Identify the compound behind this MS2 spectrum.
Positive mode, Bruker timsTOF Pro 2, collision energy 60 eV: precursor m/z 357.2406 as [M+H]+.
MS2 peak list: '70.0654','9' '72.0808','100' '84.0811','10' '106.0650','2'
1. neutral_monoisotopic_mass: 356.2325
2. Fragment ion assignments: 84.0811 C5H10N+; 72.0808 C4H10N+; 70.0654 C4H8N+
3. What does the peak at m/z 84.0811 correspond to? C5H10N+
4. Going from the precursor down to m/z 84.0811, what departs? C14H19N5O
5. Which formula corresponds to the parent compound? C19H28N6O
6. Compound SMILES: CN(C)CCn1ccc(NC(=O)N2CCCC(Nc3ccccc3)C2)n1
